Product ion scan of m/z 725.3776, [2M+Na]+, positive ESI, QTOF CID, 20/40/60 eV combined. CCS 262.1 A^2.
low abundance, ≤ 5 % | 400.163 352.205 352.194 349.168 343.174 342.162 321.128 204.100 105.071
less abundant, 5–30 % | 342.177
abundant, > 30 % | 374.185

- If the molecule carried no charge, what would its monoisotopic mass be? 351.1947
- MolecularFormula: C21H25N3O2
- What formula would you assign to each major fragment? 374.185 C21H25N3NaO2+
- Identified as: N-[(2-methylphenyl)methyl]-7-oxo-N-[(pyridin-2-yl)methyl]azepane-2-carboxamide
- Give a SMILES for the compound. Cc1ccccc1CN(Cc1ccccn1)C(=O)C1CCCCC(=O)N1
